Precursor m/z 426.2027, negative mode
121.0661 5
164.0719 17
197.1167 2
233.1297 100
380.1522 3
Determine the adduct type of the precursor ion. [M+HCOO]-
MolecularFormula: C22H27N3O3
Which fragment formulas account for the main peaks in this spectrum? 233.1297 C13H17N2O2-; 164.0719 C9H10NO2-; 121.0661 C8H9O-
Key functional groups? amide, methoxy, urea, benzene ring, piperazine
Candidate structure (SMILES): COc1cc(C(=O)N2CCN(C(=O)NCCc3ccccc3)CC2)ccc1C
Which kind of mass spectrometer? Bruker timsTOF Pro 2
Energy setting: 40 eV
Collision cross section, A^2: 208.7
